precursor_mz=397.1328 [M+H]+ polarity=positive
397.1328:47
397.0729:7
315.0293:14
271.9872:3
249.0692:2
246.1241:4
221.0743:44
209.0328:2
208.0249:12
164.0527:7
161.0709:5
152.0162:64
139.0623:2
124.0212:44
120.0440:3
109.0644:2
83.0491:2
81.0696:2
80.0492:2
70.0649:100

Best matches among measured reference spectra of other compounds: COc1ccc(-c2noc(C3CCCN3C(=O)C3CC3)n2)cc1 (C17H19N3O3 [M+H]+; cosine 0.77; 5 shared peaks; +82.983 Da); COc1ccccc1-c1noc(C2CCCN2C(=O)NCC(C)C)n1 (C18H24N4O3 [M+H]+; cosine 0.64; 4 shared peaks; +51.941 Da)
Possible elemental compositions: C20H20N4O3S (-0.2 ppm), C13H25F4N2O3PS (-1.1 ppm), C15H23F2N2O6P (-1.7 ppm), C18H25N2O4PS (-4.4 ppm), C13H22F5N2O4P (+4.5 ppm); 80 CHNOPSFCl formulas within 5 ppm
MolecularFormula: C20H20N4O3S
Key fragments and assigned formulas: 221.0743 C11H13N2OS+, 161.0709 C9H9N2O+, 152.0162 C7H6NOS+, 124.0212 C6H6NS+, 70.0649 C4H8N+
Any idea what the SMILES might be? COc1ccccc1-c1noc(C2CCCN2C(=O)CSc2ccncc2)n1
Identify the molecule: 1-{2-[3-(2-METHOXYPHENYL)-1,2,4-OXADIAZOL-5-YL]PYRROLIDIN-1-YL}-2-(PYRIDIN-4-YLSULFANYL)ETHAN-1-ONE
Which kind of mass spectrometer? Orbitrap ID-X
CE: NCE 20/30/60 merged
